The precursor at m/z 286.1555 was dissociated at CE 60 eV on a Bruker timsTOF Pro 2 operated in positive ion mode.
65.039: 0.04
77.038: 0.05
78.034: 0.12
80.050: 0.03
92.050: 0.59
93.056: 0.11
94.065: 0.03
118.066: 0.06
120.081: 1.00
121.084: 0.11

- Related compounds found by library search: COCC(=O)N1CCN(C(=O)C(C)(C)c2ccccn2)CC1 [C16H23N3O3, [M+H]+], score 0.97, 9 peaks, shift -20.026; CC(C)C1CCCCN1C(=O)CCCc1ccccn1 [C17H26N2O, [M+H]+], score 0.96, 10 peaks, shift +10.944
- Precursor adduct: [M+H]+
- Exact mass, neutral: 285.1477
- Elemental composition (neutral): C16H19N3O2
- The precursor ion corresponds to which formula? C16H20N3O2+
- Top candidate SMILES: O=C(CCCc1ccccn1)NCc1cccc(CO)n1
- Record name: N-{[6-(hydroxymethyl)pyridin-2-yl]methyl}-4-(pyridin-2-yl)butanamide
